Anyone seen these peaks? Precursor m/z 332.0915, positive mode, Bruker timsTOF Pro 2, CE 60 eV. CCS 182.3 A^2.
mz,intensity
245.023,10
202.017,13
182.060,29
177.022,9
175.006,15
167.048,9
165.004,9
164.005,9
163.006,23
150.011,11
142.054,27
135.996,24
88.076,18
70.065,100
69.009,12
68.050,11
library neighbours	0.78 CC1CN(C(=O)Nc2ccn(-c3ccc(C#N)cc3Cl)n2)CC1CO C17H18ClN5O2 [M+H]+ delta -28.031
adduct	[M+H]+
formula	C15H14ClN5O2
fragments	135.996 C7H3ClN+; 88.076 C4H10NO+; 70.065 C4H8N+
smiles	N#Cc1ccc(-n2ccc(NC(=O)N3CCC(O)C3)n2)c(Cl)c1
